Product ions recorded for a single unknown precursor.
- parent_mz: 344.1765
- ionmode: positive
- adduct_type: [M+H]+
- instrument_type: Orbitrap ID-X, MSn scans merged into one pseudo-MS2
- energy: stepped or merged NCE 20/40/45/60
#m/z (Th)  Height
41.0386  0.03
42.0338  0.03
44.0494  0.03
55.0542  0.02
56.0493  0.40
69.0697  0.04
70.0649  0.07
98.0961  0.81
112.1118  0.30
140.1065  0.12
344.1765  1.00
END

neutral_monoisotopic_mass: 343.1696. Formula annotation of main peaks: 112.1118 C7H14N+, 98.0961 C6H12N+, 56.0493 C3H6N+. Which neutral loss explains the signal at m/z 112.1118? C12H9FN2O2. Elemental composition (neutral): C19H22FN3O2. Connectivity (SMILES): Cc1cc(OCC(=O)N2CCC(C)CC2)nc(-c2ccc(F)cc2)n1. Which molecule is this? 2-{[2-(4-FLUOROPHENYL)-6-METHYLPYRIMIDIN-4-YL]OXY}-1-(4-METHYLPIPERIDIN-1-YL)ETHAN-1-ONE.
